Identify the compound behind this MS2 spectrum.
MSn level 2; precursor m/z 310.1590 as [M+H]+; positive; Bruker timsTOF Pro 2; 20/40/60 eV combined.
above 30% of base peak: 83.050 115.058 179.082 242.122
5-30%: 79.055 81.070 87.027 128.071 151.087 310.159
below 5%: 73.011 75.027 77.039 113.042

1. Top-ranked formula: C15H23N3O2S
2. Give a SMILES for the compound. CCSC1(CNC(=O)C2OCCC2Cn2cccn2)CC1
